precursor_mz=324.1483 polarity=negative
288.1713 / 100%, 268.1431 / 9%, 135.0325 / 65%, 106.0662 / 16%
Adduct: [M+Cl]-
Formula: C16H23N3O2
Fragments: 288.1713 C16H22N3O2-, 106.0662 C7H8N-
Smiles: CCc1cncc(C(=O)NC2CC(=O)N(C(C)(C)C)C2)c1
Instrument: Bruker timsTOF Pro 2
Collision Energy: stepped 20/40/60 eV
Ccs: 251.1
